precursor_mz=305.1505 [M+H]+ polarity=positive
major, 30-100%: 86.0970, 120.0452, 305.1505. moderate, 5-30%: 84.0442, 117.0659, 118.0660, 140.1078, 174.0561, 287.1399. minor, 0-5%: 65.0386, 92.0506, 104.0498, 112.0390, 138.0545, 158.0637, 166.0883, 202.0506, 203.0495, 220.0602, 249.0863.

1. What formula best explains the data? C16H20N2O4
2. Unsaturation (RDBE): 8
3. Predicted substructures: carboxylic acid, amide, lactam, benzene ring
4. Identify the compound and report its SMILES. CC(C)CN1CC(C(=O)Nc2cccc(C(=O)O)c2)CC1=O
5. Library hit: 3-[1-(2-methylpropyl)-5-oxopyrrolidine-3-amido]benzoic acid
6. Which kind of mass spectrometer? Bruker timsTOF Pro 2
7. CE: stepped 20/40/60 eV
8. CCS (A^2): 197.3
